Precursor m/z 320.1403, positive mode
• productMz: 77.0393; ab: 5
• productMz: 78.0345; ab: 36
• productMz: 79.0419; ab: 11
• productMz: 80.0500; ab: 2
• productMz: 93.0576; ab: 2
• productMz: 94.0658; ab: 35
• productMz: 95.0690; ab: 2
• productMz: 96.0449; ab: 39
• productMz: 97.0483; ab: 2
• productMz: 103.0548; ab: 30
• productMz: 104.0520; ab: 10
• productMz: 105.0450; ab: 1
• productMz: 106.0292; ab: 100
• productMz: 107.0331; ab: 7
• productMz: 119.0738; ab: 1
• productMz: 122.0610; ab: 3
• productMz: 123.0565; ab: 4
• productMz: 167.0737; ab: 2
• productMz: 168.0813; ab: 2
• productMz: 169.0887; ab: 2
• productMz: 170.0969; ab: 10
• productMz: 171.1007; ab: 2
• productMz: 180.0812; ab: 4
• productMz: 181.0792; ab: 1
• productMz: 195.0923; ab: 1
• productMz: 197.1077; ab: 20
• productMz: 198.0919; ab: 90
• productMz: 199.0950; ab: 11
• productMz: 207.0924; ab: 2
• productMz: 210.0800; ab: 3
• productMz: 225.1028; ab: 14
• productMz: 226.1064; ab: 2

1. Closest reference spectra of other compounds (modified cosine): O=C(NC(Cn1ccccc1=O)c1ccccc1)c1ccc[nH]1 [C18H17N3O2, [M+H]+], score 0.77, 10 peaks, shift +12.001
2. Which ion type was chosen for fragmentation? [M+H]+
3. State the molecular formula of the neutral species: C19H17N3O2
4. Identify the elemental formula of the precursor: C19H18N3O2+
5. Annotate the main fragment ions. 198.0919 C13H12NO+, 106.0292 C6H4NO+, 96.0449 C5H6NO+, 94.0658 C6H8N+, 78.0345 C5H4N+
6. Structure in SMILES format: O=C(NC(Cn1ccccc1=O)c1ccccc1)c1ccncc1
7. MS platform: Bruker timsTOF Pro 2
8. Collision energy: 40 eV
9. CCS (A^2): 180.6
